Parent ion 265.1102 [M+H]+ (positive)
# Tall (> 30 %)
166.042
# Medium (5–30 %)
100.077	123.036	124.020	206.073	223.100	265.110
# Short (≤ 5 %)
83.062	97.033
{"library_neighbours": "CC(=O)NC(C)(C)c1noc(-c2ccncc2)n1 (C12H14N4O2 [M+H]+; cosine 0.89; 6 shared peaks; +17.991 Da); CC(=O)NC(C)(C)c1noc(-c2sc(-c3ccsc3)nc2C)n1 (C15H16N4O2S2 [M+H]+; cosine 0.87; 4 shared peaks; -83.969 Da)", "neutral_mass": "264.1023", "formula": "C12H13FN4O2", "rdbe": "8", "smiles": "CC(C)(NC(C)=O)c1noc(-c2ccncc2F)n1", "instrument": "Bruker timsTOF Pro 2", "collision_energy": "20 eV", "ccs": "168.1"}
